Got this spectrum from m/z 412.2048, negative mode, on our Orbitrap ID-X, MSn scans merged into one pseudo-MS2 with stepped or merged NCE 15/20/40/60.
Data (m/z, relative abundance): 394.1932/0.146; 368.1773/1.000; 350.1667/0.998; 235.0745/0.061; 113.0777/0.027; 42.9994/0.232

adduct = [M-H]-
formula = C21H28BN3O5
precursor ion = C21H27BN3O5-
fragments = 368.1773 C19H23BN3O4-; 350.1667 C19H21BN3O3-; 42.9994 BO2-
class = Organic acids and derivatives > Carboxylic acids and derivatives > Amino acids, peptides, and analogues
smiles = C(NC(=O)c1cccc(-c2ccccc2)n1)(C(=O)NC(CC(C)C)B(O)O)C(C)O
name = Delanzomib
